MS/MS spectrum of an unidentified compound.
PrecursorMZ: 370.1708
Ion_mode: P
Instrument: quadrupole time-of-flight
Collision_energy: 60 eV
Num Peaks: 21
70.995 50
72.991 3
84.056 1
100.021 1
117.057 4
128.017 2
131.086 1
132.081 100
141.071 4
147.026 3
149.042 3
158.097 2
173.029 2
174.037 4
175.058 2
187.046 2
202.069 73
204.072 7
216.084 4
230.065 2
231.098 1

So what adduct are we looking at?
[M+H]+
Monoisotopic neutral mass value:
369.1623
What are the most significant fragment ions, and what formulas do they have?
216.084 C13H14NS+; 204.072 C11H12N2S+; 202.069 C12H12NS+; 174.037 C10H8NS+
Which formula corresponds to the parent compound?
C19H23N5OS
What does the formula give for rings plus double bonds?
11
Connectivity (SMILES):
CCc1ccc(-c2nc(CN3CCOCC3c3ncnn3C)cs2)cc1
